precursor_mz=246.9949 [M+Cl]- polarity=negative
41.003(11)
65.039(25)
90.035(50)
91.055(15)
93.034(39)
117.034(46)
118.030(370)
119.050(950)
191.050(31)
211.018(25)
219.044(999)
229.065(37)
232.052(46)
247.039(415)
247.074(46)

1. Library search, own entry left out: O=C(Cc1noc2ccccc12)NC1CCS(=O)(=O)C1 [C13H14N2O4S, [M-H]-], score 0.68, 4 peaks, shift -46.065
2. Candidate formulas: C8H8N2O3S (-0.3 ppm), C6H2F2N6O (-1.5 ppm), C7H10ClFO4 (+1.6 ppm), C6H10FO5P (+2.4 ppm), C5H6F2N2O5 (+4.8 ppm); 9 CHNOPSFCl formulas within 5 ppm
3. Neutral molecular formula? C8H8N2O3S
4. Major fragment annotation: 118.030 C7H4NO-; 117.034 C8H5O-; 90.035 C6H4N-
5. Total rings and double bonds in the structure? 6
6. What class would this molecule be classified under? Benzisoxazoles
7. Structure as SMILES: NS(=O)(=O)Cc1noc2ccccc12
8. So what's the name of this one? zonisamide
9. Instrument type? Orbitrap ID-X, MSn scans merged into one pseudo-MS2
10. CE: stepped or merged NCE 20/40/45/60
